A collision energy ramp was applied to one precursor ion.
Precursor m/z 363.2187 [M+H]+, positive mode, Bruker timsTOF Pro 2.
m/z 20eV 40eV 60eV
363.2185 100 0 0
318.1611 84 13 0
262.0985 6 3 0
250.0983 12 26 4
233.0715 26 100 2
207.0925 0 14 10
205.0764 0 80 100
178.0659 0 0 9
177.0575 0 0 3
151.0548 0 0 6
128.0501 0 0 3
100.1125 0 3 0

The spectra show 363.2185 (C22H27N4O+) as the strongest signal at low energy, with 205.0764 (C14H9N2+) taking its place at high energy.
fragments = 318.1611 C20H20N3O+; 250.0983 C15H12N3O+; 233.0715 C15H9N2O+; 207.0925 C14H11N2+; 205.0764 C14H9N2+
formula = C22H26N4O
smiles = CC(C)C(CNC(=O)c1cc(-c2ccncc2)nc2ccccc12)N(C)C
